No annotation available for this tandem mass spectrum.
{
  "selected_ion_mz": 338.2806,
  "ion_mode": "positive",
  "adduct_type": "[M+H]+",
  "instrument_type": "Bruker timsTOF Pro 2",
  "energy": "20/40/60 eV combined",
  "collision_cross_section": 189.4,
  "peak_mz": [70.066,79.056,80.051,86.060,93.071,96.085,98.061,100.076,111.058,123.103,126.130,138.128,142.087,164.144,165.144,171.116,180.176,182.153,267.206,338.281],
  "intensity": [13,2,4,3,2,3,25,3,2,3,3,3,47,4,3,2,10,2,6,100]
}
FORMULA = C19H35N3O2
NAME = 1-(2-hydroxy-3-{4-[3-(pyrrolidin-1-yl)propyl]piperidin-1-yl}propyl)pyrrolidin-2-one
SMILES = O=C1CCCN1CC(O)CN1CCC(CCCN2CCCC2)CC1
